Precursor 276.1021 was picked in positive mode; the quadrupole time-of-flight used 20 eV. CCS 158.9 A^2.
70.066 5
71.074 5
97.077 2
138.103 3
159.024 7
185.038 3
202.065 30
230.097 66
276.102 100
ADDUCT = [M+H]+
FORMULA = C10H17N3O4S
PRECURSOR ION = C10H18N3O4S+
FRAGMENTS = 230.097 C9H16N3O2S+, 202.065 C7H12N3O2S+, 159.024 C5H7N2O2S+
NAME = 2-(1-ethyl-1H-pyrazole-5-sulfonamido)-3-methylbutanoic acid
SMILES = CCn1nccc1S(=O)(=O)NC(C(=O)O)C(C)C
